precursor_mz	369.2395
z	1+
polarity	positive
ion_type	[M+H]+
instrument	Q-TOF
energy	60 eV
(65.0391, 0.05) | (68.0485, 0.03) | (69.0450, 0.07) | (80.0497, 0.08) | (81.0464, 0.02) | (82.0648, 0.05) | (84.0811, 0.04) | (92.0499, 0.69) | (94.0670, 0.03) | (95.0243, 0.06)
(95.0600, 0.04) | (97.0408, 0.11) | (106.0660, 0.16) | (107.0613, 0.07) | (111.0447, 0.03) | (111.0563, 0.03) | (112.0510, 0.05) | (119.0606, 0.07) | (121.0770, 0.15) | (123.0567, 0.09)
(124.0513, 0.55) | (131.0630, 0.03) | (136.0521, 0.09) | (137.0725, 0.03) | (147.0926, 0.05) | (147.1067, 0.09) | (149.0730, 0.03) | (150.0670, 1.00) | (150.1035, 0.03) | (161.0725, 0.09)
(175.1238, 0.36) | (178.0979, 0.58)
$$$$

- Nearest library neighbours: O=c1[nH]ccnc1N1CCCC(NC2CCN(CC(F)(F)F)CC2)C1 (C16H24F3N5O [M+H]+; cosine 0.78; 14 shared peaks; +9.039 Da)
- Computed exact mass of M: 368.2325
- Possible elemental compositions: C20H28N6O (-0.6 ppm), C17H37FN2OS2 (-2.5 ppm), C19H32N2O5 (+3.0 ppm), C14H33ClN6O3 (+5.3 ppm); 35 CHNOPSFCl formulas within 10 ppm
- Identify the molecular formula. C20H28N6O
- The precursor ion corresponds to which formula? C20H29N6O+
- Assign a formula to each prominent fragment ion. 178.0979 C9H12N3O+; 175.1238 C11H15N2+; 150.0670 C7H8N3O+; 124.0513 C5H6N3O+; 121.0770 C7H9N2+; 106.0660 C7H8N+; 97.0408 C4H5N2O+; 92.0499 C6H6N+
- Putative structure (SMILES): O=c1[nH]ccnc1N1CCCC(NC2CCN(Cc3ccncc3)CC2)C1
